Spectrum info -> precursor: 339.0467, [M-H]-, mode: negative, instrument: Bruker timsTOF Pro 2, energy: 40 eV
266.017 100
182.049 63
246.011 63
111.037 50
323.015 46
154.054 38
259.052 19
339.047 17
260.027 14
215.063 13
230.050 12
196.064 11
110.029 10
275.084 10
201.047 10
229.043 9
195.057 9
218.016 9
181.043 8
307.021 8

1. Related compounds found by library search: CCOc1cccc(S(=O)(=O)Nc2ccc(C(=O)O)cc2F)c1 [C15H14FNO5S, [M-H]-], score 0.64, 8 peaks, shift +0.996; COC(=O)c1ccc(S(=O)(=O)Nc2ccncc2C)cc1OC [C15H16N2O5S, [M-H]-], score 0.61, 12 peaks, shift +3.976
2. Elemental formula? C14H13FN2O5S
3. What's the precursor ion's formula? C14H12FN2O5S-
4. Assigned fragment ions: 323.015 C13H8FN2O5S-, 307.021 C13H8FN2O4S-, 266.017 C11H7FN2O3S-, 260.027 C12H8N2O3S-, 246.011 C11H6N2O3S-, 111.037 C5H4FN2-
5. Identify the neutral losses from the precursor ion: CH4O (methanol) to 307.021
6. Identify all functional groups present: ester, methoxy, sulfonamide, benzene ring, pyridine, aryl fluoride
7. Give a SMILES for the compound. n1ccc(NS(=O)(=O)c2ccc(C(=O)OC)c(OC)c2)c(F)c1
